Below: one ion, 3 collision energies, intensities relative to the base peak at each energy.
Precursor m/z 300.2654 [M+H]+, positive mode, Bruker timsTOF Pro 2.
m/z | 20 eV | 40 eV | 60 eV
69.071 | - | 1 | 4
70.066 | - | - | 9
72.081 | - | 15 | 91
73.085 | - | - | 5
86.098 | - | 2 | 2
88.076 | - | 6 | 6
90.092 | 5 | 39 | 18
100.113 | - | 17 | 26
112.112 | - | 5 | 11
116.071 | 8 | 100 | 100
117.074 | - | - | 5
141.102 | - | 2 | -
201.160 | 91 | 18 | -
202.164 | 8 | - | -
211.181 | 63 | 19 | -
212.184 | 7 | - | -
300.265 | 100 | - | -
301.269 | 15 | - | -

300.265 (C16H34N3O2+) rules the low-energy spectrum, and 116.071 (C5H10NO2+) rules the high-energy one.
fragments	211.181 C12H23N2O+; 201.160 C10H21N2O2+; 116.071 C5H10NO2+; 112.112 C7H14N+; 100.113 C6H14N+; 90.092 C4H12NO+; 72.081 C4H10N+
formula	C16H33N3O2
smiles	CC(C)C(CNC(=O)N(C)C(C)CO)N1CCCCCC1
